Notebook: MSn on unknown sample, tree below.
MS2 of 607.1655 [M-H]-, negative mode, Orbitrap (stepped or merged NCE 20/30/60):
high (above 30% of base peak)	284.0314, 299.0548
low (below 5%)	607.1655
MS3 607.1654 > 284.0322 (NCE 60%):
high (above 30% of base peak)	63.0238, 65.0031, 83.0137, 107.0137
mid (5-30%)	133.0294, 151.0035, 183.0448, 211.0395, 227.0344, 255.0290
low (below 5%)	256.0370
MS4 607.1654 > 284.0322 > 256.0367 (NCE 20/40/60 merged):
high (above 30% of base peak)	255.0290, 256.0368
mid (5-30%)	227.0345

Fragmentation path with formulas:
C28H31O15- -(C13H23O9)-> C15H8O6- -(CO)-> C14H8O5-
Question: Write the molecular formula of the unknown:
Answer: C28H32O15
Question: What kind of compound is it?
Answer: Flavonoids / Flavonoid glycosides
Question: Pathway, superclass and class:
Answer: Shikimates and Phenylpropanoids > Flavonoids
Question: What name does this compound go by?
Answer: diosmin
Question: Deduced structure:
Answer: OC1C(O)C(C)OC(OCC2OC(Oc3cc(O)c4c(=O)cc(-c5ccc(OC)c(O)c5)oc4c3)C(O)C(O)C2O)C1O
Question: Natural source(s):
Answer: Citrus reticulata, Citrus deliciosa, Pratia nummularia and others
